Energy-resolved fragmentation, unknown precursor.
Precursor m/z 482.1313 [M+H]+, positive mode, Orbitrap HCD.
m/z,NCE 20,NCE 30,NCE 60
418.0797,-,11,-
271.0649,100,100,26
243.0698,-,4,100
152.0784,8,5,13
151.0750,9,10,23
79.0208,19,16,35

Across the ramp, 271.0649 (C13H11N4OS+) is the base peak at the low end and 243.0698 (C12H11N4S+) at the high end.
fragments: 418.0797 C21H16N5OS2+, 271.0649 C13H11N4OS+, 243.0698 C12H11N4S+
formula: C23H23N5O3S2
smiles: CCOC(=O)c1c(NC(=O)CSc2nnc3c4ccccc4n(CC)c3n2)sc2c1CCC2
